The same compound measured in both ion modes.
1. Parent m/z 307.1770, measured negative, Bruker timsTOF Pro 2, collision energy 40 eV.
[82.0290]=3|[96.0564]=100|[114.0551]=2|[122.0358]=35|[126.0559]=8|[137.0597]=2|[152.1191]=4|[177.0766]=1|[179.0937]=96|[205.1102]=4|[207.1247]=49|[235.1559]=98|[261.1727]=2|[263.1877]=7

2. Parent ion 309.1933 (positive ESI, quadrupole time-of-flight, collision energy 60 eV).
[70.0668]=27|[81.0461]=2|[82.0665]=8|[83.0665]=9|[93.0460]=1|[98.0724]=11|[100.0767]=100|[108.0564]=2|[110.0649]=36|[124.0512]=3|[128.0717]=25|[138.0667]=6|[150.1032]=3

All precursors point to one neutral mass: 308.1843 from 307.1770 as [M-H]-, 308.1860 from 309.1933 as [M+H]+.
FORMULA	C15H24N4O3
FRAGMENTS	from the [M-H]- precursor, 235.1559 C12H19N4O-; 207.1247 C10H15N4O-; 179.0937 C8H11N4O-; 122.0358 C5H4N3O-; 96.0564 C4H6N3-
SMILES	Cc1cc(NC(=O)CN2CCCC2C(=O)O)n(C(C)(C)C)n1
